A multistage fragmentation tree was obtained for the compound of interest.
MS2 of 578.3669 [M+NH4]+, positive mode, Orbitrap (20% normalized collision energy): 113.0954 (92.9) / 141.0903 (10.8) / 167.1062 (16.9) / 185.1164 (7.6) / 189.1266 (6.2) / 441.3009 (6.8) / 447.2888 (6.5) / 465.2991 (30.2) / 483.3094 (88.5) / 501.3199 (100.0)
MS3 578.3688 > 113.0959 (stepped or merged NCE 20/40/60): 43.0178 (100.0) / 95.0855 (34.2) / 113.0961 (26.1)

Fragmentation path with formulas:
C32H52NO8+ -(C25H39NO7)-> C7H13O+
Question: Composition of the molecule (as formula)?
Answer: C32H48O8
Question: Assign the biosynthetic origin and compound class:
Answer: Terpenoids > Triterpenoids > Cucurbitane triterpenoids
Question: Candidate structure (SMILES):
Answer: CC(=O)OC(C)(C)CCC(=O)C(C)(O)C1C(O)CC2(C)C3CC=C4C(CC(O)C(=O)C4(C)C)C3(C)C(=O)CC12C
Question: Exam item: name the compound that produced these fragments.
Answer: Dihydrocucurbitacin b
Question: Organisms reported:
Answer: Bryonia alba, Wilbrandia ebracteata and others
